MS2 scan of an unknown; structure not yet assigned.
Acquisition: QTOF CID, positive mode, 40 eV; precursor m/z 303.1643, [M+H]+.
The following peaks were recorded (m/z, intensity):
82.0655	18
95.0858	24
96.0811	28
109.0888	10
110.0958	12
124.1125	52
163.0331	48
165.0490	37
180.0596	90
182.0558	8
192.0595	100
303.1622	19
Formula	C16H22N4S
Smiles	CCc1nc(NCC2(C3CC3)CCNC2)c2ccsc2n1
Name	N-[(3-cyclopropylpyrrolidin-3-yl)methyl]-2-ethylthieno[2,3-d]pyrimidin-4-amine
